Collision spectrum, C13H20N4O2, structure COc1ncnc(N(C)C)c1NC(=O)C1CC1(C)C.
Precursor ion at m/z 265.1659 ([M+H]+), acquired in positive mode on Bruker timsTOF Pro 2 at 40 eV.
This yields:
67.0547 = 25 C5H7+
69.0708 = 58 C5H9+
77.0392 = 60 C6H5+
79.0550 = 77 C6H7+
96.0561 = 41 C4H6N3+
97.0652 = 735 C6H9O+
110.0709 = 20 C5H8N3+
125.0588 = 331
126.0662 = 52 C5H8N3O+
139.0620 = 211
151.0621 = 32 C6H7N4O+
153.0777 = 116 C6H9N4O+
154.0853 = 1000
165.0771 = 26 C7H9N4O+
169.1089 = 384 C7H13N4O+
191.0935 = 23 C9H11N4O+
Ion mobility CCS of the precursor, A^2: 162.3
